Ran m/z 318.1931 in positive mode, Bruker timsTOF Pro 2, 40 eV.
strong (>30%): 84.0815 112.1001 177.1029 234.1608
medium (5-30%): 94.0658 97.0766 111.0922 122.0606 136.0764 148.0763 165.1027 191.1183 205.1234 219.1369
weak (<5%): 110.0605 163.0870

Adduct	[M+H]+
Neutral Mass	317.1852
Fragments	234.1608 C13H20N3O+; 177.1029 C10H13N2O+; 148.0763 C9H10NO+; 122.0606 C7H8NO+; 112.1001 C6H12N2+; 111.0922 C6H11N2+; 97.0766 C5H9N2+; 84.0815 C5H10N+
Formula	C16H23N5O2
Groups	methoxy; tertiary amine; pyridine; piperazine
Smiles	COc1cc(CN2CCN(C(C)c3nc(C)no3)CC2)ccn1
